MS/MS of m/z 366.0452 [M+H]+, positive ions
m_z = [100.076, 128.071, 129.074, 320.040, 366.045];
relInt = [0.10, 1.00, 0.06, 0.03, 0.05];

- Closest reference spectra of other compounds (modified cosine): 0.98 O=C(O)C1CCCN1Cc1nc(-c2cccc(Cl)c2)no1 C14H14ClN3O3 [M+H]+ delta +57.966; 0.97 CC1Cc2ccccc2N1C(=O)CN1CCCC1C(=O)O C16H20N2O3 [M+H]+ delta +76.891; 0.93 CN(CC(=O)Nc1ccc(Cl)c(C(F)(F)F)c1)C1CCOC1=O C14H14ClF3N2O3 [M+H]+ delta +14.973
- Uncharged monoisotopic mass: 365.0375
- Based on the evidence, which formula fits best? C15H16BrN3O3
- What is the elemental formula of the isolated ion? C15H17BrN3O3+
- Write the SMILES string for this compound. O=C(O)C1CCCN1Cc1nc(Cc2cccc(Br)c2)no1
- Substance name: (2R)-1-({3-[(3-bromophenyl)methyl]-1,2,4-oxadiazol-5-yl}methyl)pyrrolidine-2-carboxylic acid
- Instrument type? Bruker timsTOF Pro 2
- CE: 20 eV
- CCS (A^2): 171.7
